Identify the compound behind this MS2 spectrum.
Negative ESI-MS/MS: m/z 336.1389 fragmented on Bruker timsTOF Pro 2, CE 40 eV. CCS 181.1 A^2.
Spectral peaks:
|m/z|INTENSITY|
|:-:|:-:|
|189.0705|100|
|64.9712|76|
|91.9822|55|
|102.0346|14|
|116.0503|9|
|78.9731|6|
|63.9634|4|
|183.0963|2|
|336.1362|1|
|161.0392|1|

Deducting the [M-H]- adduct from the precursor gives 336.1389 + 1.0073 = 337.1462 Da.
A 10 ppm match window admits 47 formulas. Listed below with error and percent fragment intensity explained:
C16H23N3O3S +0.5 ppm, 100%
C10H24N7O2PS +3.5 ppm, 100%
C9H20FN9O2S +5.1 ppm, 100%
Candidate C16H23N3O3S preferred (+0.5 ppm, RDBE 7); candidates such as C10H24N7O2PS achieve the same coverage only with more heteroatom kinds.
Interpreting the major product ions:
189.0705 C7H13N2O2S-, loss of C9H9NO
116.0503 C8H6N-, loss of C8H16N2O3S
102.0346 C7H4N-, loss of C9H18N2O3S
91.9822 CH2NO2S-, loss of C15H20N2O
64.9712 HO2S-, loss of C16H21N3O
Substructure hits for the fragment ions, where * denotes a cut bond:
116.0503 *Cc1cccc(C#N)c1
102.0346 *c1cccc(C#N)c1
Identification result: 1-(3-cyanophenyl)-N-{[1-(2-methoxyethyl)pyrrolidin-2-yl]methyl}methanesulfonamide (C16H23N3O3S) with SMILES COCCN1CCCC1CNS(=O)(=O)Cc1cccc(C#N)c1.
